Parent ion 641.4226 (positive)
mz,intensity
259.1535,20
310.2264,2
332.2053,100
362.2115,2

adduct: [2M+Na]+
neutral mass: 309.2165
formula: C15H27N5O2
groups: amide, alcohol, tertiary amine, piperidine
name: 2-{3-hydroxy-1-[(5-methyl-4-propyl-4H-1,2,4-triazol-3-yl)methyl]piperidin-3-yl}-N-methylacetamide
smiles: CCCn1c(C)nnc1CN1CCCC(O)(CC(=O)NC)C1
instrument: Bruker timsTOF Pro 2
collision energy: stepped 20/40/60 eV
ccs: 251.0
